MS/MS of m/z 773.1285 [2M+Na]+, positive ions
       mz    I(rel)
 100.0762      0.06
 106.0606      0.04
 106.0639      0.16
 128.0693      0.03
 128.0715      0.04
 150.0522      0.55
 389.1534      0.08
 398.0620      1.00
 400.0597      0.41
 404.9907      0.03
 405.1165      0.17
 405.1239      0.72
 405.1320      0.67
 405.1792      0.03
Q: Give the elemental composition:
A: C14H13ClF3N5O2
Q: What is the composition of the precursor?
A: C28H26Cl2F6N10NaO4+
Q: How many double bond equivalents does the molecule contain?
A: 9
Q: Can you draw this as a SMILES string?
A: O=C(O)C1CCCN1Cc1nnnn1-c1ccc(Cl)cc1C(F)(F)F
Q: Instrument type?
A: Bruker timsTOF Pro 2
Q: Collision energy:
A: 20/40/60 eV combined
Q: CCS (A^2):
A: 258.7
